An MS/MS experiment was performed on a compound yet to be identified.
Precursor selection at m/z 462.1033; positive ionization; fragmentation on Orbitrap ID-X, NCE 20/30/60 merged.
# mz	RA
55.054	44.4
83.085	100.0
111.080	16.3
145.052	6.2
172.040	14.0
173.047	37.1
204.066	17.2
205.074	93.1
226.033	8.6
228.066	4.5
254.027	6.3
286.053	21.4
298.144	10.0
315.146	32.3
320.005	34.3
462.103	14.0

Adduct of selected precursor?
[M+H]+
So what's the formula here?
C22H23NO6S2
Structure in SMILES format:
S(=O)(=O)(c1cccs1)N(C(=O)C1CCCCC1)c1ccc2oc(C)c(C(=O)OC)c2c1
